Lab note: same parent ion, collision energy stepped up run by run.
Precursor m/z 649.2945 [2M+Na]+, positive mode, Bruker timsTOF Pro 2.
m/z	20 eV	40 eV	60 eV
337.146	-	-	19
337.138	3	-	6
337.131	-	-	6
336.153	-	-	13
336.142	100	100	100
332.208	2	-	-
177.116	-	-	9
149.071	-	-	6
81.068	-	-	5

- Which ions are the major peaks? 336.142 C16H19N5NaO2+
- Predicted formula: C16H19N5O2
- Give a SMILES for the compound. Cc1c[nH]nc1C(=O)Nc1cc(C(N)=O)ccc1N1CCCC1
- Assigned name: N-[5-carbamoyl-2-(pyrrolidin-1-yl)phenyl]-4-methyl-1H-pyrazole-3-carboxamide
